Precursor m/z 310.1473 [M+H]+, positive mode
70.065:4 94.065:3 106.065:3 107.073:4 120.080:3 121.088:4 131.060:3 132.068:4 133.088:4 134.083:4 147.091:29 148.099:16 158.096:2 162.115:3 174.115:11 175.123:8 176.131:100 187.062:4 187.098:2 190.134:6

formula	C14H17F2N5O
smiles	Cc1cc(CNc2nnc(C(F)F)o2)cc(N2CCCC2)n1
instrument	Orbitrap ID-X
collision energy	NCE 60%
